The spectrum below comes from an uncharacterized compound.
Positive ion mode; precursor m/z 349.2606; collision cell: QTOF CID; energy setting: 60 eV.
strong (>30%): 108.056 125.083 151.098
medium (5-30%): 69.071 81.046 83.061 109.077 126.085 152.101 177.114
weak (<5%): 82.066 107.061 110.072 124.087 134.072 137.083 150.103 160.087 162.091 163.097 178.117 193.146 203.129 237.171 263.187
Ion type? [M+H]+
Formula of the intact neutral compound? C19H32N4O2
Compound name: N2,N4-bis(2,6-dimethyloxan-4-yl)-5-methylpyrimidine-2,4-diamine
Structure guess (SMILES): Cc1cnc(NC2CC(C)OC(C)C2)nc1NC1CC(C)OC(C)C1
